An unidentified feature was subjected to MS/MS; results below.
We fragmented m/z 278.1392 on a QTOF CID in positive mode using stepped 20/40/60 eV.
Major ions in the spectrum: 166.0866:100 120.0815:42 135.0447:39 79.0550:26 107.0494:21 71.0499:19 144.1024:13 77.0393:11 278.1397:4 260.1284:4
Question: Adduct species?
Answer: [M+H]+
Question: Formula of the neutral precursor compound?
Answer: C15H19NO4
Question: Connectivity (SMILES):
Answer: c1ccccc1C(C(=O)O)N(C)C(=O)CC1CCCO1
